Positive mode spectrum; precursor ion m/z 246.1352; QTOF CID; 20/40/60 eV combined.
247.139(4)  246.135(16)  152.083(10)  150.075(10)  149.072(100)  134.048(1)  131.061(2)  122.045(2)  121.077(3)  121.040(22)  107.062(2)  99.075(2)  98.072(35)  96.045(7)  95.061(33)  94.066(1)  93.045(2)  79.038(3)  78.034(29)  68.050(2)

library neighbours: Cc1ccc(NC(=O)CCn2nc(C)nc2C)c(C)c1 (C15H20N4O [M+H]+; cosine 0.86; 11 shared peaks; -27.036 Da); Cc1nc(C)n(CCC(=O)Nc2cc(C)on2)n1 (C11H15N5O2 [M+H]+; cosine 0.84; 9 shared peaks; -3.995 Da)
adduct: [M+H]+
candidate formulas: C12H15N5O (+1.1 ppm), C12H23NS2 (+3.0 ppm), C11H20ClN3O (-6.4 ppm), C6H17F2N5O3 (-8.3 ppm); 8 CHNOPSFCl formulas within 10 ppm
formula: C12H15N5O
smiles: Cc1nc(C)n(CCC(=O)Nc2cccnc2)n1
name: 3-(3,5-dimethyl-1H-1,2,4-triazol-1-yl)-N-(pyridin-3-yl)propanamide
